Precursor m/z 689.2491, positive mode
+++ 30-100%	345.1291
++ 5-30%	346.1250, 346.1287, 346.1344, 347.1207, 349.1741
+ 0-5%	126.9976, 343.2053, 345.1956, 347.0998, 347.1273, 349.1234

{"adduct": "[2M+H]+", "formula": "C15H21FN2O4S", "groups": "methoxy; tertiary amine; sulfonamide; benzene ring; piperidine; morpholine; aryl fluoride", "name": "4-(4-fluoro-3-methoxybenzenesulfonyl)-6-methyl-octahydro-2H-pyrido[4,3-b][1,4]oxazine", "smiles": "COc1cc(S(=O)(=O)N2CCOC3CCN(C)CC32)ccc1F", "instrument": "Bruker timsTOF Pro 2", "collision_energy": "20 eV", "ccs": "255.5"}
